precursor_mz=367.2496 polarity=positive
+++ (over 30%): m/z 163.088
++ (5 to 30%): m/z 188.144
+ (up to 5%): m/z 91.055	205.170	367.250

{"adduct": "[M+H]+", "neutral_mass": "366.2420", "formula": "C22H30N4O", "fragments": "188.144 C13H18N+, 163.088 C9H11N2O+", "rdbe": "10", "smiles": "CC1CCc2n[nH]c(C(=O)N3CCC(C(CN)c4ccccc4)CC3)c2C1", "instrument": "Bruker timsTOF Pro 2", "collision_energy": "40 eV", "ccs": "192.6"}
